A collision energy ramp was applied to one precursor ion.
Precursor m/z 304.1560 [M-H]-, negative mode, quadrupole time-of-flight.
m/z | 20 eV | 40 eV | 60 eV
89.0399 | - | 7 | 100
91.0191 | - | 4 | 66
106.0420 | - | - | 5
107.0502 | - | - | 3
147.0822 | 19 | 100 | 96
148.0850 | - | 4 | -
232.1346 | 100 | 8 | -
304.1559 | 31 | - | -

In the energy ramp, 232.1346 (C14H18NO2-) starts as the base peak and 89.0399 (C7H5-) ends as it.
- Give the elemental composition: C17H23NO4
- What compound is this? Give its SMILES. CC(C)N(CCC(=O)O)C(=O)c1cccc2c1OC(C)(C)C2
- Annotated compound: 3-[1-(2,2-dimethyl-2,3-dihydro-1-benzofuran-7-yl)-N-(propan-2-yl)formamido]propanoic acid
